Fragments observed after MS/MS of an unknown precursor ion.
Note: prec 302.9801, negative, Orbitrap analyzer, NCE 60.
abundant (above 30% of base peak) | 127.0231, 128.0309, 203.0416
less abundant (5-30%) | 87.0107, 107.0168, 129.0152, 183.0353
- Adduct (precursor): [M-H]-
- Chemical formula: C11H7ClF2N2O2S
- Top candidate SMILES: O=S(=O)(Nc1ccc(F)c(F)c1)c1cccnc1Cl
- What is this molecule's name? 2-chloro-N-(3,4-difluorophenyl)-3-pyridinesulfonamide
